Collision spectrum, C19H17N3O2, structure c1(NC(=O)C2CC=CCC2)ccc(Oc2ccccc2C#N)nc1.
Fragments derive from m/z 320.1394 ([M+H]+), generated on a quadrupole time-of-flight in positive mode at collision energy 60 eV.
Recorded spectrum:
mz 119.024 i 100 annotation C6H3N2O+ / mz 93.045 i 83 annotation C5H5N2+ / mz 91.029 i 72 annotation C5H3N2+ / mz 81.070 i 62 annotation C6H9+ / mz 79.054 i 62 annotation C6H7+ / mz 140.050 i 36 annotation C10H6N+ / mz 76.018 i 26 annotation C5H2N+ / mz 66.034 i 24 annotation C4H4N+ / mz 167.061 i 19 annotation C11H7N2+ / mz 77.039 i 19 annotation C6H5+ / mz 110.047 i 17 annotation C5H6N2O+ / mz 168.045 i 16 annotation C11H6NO+ / mz 147.055 i 16 annotation C8H7N2O+ / mz 92.050 i 15 annotation C6H6N+ / mz 212.082 i 14 annotation C12H10N3O+ / mz 155.061 i 13 annotation C10H7N2+ / mz 94.029 i 12 annotation C5H4NO+ / mz 129.045 i 10 annotation C8H5N2+ / mz 119.060 i 10 annotation C7H7N2+ / mz 157.076 i 9 annotation C10H9N2+
